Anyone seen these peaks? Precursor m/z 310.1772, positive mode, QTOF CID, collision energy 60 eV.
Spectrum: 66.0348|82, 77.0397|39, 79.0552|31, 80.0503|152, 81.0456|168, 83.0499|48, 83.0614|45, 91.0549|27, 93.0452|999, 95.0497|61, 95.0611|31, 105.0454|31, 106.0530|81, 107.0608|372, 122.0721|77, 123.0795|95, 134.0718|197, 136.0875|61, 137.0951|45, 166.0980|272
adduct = [M+H]+
formula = C15H23N3O4
smiles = COCc1nc(C)cc(NCC(C(=O)O)C2CCOCC2)n1
name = 3-{[2-(methoxymethyl)-6-methylpyrimidin-4-yl]amino}-2-(oxan-4-yl)propanoic acid
